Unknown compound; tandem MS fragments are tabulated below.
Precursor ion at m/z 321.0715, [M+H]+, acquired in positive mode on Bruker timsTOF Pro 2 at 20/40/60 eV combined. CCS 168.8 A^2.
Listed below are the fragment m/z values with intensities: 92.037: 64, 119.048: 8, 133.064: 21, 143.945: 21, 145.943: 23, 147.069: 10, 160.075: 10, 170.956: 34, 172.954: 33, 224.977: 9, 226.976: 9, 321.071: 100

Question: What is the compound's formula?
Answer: C14H17BrN4
Question: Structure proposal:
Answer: Brc1ccc2nnc(N3CCC(C4CC4)CC3)n2c1
